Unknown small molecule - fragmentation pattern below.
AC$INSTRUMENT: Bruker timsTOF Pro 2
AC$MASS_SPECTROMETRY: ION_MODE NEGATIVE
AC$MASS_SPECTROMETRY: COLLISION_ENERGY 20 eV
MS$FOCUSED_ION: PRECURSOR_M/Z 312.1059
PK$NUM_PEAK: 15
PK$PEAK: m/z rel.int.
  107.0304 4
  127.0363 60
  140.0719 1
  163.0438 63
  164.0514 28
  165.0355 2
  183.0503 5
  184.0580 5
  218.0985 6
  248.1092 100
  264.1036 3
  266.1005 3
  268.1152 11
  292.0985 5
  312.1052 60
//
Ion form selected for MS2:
[M-H]-
Elemental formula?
C15H17F2NO4
Resolved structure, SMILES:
c1(F)cc(C)c(F)cc1C(=O)N(CC(=O)O)C1CCOCC1
